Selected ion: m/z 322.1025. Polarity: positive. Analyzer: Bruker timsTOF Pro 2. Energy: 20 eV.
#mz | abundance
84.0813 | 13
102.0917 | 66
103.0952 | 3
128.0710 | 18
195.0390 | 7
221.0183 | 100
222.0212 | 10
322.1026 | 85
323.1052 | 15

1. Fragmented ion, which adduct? [M+H]+
2. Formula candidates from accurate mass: C15H16FN3O2S (+1.5 ppm), C20H13F2NO (-4.0 ppm), C10H22F2NO4PS (-7.2 ppm), C7H15ClF3N7O2 (+7.6 ppm), C13H20ClNO6 (-8.4 ppm); 62 CHNOPSFCl formulas within 10 ppm
3. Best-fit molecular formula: C15H16FN3O2S
4. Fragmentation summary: 221.0183 C10H6FN2OS+; 128.0710 C6H10NO2+; 102.0917 C5H12NO+
5. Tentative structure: O=C(Nc1ncc(-c2ccccc2F)s1)N1CCC(O)CC1
